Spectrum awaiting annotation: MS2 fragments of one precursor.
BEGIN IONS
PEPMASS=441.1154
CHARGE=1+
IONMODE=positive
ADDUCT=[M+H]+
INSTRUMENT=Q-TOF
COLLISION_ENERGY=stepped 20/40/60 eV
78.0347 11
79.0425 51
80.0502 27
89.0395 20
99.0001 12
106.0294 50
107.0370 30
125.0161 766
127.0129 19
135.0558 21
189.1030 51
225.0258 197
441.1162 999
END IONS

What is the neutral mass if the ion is [M+H]+? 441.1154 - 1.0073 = 440.1081 Da.
Formula: C22H21ClN4O2S, +1.7 ppm, RDBE 14 (one of 306 candidates at 10 ppm).
Product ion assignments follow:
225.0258 C10H10ClN2S+, loss of C12H12N2O2
189.1030 C11H13N2O+, loss of C11H9ClN2OS
125.0161 C5H5N2S+, loss of C17H17ClN2O2
106.0294 C6H4NO+, loss of C16H18ClN3OS
79.0425 C5H5N+, loss of C17H17ClN3O2S
Assign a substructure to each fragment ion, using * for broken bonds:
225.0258 *N=c1sccn1Cc1ccccc1Cl
189.1030 *C1CCN(C(=O)c2ccncc2)CC1
106.0294 *C(=O)c1ccncc1
79.0425 *c1ccncc1
So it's O=C(N=c1sccn1Cc1ccccc1Cl)C1CCN(C(=O)c2ccncc2)CC1, which fits C22H21ClN4O2S.
